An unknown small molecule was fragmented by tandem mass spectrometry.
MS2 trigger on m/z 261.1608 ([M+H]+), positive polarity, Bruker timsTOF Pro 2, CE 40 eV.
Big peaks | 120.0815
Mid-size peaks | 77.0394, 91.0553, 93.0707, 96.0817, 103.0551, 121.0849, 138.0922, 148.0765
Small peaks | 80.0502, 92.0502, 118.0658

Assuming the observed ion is [M+H]+, M is 261.1608 - 1.0073 = 260.1535 Da.
Neutral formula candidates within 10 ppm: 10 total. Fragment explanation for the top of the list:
C8H20N8S +1.4 ppm, 77%
C15H20N2O2 +4.0 ppm, 90%
C8H17FN8O +9.9 ppm, 86%
The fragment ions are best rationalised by C15H20N2O2 (delta +4.0 ppm, RDBE 7).
Explaining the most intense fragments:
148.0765 C9H10NO+, loss of C6H11NO
120.0815 C8H10N+, loss of C7H11NO2
96.0817 C6H10N+, loss of C9H11NO2
91.0553 C7H7+, loss of C8H14N2O2
77.0394 C6H5+, loss of C9H16N2O2
Q: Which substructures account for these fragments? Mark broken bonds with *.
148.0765 *C(=O)c1ccc(C(C)C)cn1
120.0815 *c1ccc(C(C)C)cn1
Assigned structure CC(C)c1ccc(C(=O)N2CCC23CCOC3)nc1; molecular formula C15H20N2O2.
